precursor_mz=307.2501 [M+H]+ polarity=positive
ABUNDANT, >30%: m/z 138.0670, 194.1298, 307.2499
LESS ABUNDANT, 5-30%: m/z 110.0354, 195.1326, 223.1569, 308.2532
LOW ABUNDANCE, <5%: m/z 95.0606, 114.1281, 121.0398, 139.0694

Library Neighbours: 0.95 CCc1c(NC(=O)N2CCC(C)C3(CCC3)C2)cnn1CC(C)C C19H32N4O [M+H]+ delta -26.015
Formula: C17H30N4O
Precursor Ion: C17H31N4O+
Fragments: 223.1569 C11H19N4O+, 194.1298 C10H16N3O+, 138.0670 C6H8N3O+
Smiles: CCc1c(NC(=O)N2CC(C)(C)C2(C)C)cnn1CC(C)C
Name: N-[5-ethyl-1-(2-methylpropyl)-1H-pyrazol-4-yl]-2,2,3,3-tetramethylazetidine-1-carboxamide
Instrument: Bruker timsTOF Pro 2
Collision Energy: 20/40/60 eV combined
Ccs: 184.7
